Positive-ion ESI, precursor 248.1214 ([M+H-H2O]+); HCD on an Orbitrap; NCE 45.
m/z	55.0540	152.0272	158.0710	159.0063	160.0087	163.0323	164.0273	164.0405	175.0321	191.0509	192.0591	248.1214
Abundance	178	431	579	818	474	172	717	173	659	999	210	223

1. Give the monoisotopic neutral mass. 265.1249
2. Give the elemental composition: C13H19N3OS
3. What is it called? 4,4-dimethyl-1-({thieno[3,2-d]pyrimidin-4-yl}amino)pentan-2-ol
4. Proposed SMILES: CC(C)(C)CC(O)CNc1ncnc2ccsc12
